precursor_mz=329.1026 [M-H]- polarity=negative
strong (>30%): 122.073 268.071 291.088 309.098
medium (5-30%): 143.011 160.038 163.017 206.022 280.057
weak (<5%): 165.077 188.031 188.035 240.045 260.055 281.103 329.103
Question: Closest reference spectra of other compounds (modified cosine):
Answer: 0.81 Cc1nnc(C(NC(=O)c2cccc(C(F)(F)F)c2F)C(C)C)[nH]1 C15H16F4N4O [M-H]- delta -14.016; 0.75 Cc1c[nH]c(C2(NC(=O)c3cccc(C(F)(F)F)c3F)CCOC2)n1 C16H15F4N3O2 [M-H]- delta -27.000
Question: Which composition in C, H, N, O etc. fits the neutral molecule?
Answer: C14H14F4N4O
Question: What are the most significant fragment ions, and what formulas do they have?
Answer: 309.098 C14H12F3N4O-, 280.057 C12H7F3N4O-, 268.071 C12H9F3N3O-, 163.017 C7H3F4-, 160.038 C7H5F3N-, 143.011 C7H2F3-, 122.073 C6H8N3-
Question: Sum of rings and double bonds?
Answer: 8
Question: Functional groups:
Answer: amide; benzene ring; trifluoromethyl; aryl fluoride
Question: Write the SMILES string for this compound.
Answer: CCC(NC(=O)c1cccc(C(F)(F)F)c1F)c1nc(C)n[nH]1
Question: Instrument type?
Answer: Bruker timsTOF Pro 2
Question: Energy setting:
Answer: stepped 20/40/60 eV
Question: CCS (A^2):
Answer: 174.6
